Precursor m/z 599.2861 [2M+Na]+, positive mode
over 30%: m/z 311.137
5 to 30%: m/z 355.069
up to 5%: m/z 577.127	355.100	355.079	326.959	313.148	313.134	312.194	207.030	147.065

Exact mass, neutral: 288.1474
What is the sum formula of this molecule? C16H20N2O3
Top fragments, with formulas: 311.137 C16H20N2NaO3+
Which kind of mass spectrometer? Bruker timsTOF Pro 2
Energy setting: stepped 20/40/60 eV
CCS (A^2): 231.0
